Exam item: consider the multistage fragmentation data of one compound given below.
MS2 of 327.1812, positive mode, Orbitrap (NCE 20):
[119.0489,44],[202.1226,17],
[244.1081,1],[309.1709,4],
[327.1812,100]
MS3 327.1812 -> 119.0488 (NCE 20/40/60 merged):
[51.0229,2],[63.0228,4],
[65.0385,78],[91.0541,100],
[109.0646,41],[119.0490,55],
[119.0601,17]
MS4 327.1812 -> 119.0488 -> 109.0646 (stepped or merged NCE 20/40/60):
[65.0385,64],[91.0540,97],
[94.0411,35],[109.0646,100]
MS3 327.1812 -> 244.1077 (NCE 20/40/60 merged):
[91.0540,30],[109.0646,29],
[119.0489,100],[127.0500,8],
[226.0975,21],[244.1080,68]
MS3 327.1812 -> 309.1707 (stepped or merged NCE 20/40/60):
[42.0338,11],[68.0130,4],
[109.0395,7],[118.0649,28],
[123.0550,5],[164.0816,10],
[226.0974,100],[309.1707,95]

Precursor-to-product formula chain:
C18H23N4O2+ -(C10H16N4O)-> C8H7O+
C18H23N4O2+ -(H2O)-> C18H21N4O+
Q: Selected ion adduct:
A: [M+H]+
Q: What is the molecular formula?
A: C18H22N4O2
Q: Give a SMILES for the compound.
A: COc1cc(NC2CCN(C(=O)c3cccc(C)c3)CC2)ncn1
